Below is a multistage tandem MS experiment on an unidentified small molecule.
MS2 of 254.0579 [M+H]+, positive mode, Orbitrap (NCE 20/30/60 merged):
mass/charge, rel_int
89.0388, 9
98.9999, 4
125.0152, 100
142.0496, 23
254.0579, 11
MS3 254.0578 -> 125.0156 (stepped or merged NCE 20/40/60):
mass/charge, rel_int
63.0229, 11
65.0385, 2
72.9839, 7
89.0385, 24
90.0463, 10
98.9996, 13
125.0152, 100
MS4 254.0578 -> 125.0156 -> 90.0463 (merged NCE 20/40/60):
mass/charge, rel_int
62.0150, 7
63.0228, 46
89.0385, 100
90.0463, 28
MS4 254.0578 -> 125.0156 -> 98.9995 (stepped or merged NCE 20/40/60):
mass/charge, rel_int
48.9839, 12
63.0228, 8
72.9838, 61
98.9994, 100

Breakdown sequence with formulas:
C12H13ClNO3+ -(C5H7NO3)-> C7H6Cl+ -(Cl)-> C7H6+
C12H13ClNO3+ -(C5H7NO3)-> C7H6Cl+ -(C2H2)-> C5H4Cl+
Q: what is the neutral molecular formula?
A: C12H12ClNO3
Q: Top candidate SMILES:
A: O=C(O)C1CC(=O)N(Cc2ccc(Cl)cc2)C1
